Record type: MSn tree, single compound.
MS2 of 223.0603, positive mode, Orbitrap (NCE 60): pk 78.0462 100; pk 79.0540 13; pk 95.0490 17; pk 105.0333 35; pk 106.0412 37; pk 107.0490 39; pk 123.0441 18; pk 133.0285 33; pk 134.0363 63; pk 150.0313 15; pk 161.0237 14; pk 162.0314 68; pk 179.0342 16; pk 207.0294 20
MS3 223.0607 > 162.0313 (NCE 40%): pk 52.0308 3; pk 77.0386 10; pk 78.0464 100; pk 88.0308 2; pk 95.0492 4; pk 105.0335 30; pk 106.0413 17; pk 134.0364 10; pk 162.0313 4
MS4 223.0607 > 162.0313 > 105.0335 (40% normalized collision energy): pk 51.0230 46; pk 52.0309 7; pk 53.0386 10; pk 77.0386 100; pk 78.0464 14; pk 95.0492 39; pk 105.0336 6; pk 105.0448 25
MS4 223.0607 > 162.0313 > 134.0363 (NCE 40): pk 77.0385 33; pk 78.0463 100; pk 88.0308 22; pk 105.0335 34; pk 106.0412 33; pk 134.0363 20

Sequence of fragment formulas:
C11H11O5+ -(C2H5O2)-> C9H6O3+ -(CO)-> C8H6O2+
Q: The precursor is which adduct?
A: [M+H]+
Q: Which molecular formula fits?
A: C11H10O5
Q: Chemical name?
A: Fraxidin
Q: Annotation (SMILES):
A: COc1cc2ccc(=O)oc2c(O)c1OC
Q: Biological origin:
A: Saposhnikovia divaricata, Salsola laricifolia, among others
